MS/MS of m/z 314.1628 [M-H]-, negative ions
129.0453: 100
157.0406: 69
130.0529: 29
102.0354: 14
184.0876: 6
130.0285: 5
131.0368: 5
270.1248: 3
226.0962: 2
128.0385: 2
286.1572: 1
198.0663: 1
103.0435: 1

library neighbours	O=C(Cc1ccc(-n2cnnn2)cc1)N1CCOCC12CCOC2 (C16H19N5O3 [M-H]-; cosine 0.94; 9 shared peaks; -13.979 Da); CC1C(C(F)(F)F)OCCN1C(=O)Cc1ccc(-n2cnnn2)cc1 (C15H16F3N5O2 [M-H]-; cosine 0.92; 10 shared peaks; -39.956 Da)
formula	C16H21N5O2
fragments	130.0285 C8H4NO-; 102.0354 C7H4N-
groups	amide; benzene ring; morpholine
smiles	CC1CN(C(=O)Cc2ccc(-n3cnnn3)cc2)CC(C)(C)O1
instrument	Bruker timsTOF Pro 2
collision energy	40 eV
ccs	184.1
